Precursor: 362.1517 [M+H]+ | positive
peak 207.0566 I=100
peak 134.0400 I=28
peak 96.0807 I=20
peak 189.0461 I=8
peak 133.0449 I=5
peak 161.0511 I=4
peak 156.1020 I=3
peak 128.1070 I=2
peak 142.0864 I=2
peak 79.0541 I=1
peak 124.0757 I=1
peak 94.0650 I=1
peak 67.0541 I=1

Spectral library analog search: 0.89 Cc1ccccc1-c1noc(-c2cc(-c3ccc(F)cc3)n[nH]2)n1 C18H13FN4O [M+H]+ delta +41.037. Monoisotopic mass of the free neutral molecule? 361.1438. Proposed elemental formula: C18H20FN3O4. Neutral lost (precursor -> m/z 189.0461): C8H15NO3. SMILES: COCC1(C(=O)O)CCN(C(=O)c2cc(-c3ccc(F)cc3)n[nH]2)CC1. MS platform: Orbitrap ID-X. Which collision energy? NCE 60.
